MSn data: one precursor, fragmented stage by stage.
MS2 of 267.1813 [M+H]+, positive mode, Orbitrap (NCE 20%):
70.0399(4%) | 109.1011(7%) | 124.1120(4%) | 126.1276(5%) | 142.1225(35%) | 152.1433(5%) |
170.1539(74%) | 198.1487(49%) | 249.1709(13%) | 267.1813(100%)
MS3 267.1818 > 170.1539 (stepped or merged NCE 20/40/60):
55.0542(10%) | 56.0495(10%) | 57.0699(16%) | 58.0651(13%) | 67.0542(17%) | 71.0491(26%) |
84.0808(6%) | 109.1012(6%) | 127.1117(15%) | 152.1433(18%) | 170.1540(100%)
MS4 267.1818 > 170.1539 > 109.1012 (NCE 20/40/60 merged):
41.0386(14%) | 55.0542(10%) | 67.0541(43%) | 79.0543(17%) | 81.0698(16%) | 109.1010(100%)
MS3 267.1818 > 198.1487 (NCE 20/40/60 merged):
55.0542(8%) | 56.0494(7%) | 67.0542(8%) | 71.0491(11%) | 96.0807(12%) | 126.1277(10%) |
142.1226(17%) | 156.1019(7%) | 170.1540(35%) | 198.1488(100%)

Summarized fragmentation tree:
C13H23N4O2+ -(C3H3N3O)-> C10H20NO+ -(C2H7NO)-> C8H13+
C13H23N4O2+ -(C2H3N3)-> C11H20NO2+
formula	C13H22N4O2
smiles	CCCC1(CO)CCCN1C(=O)C(C)n1cncn1
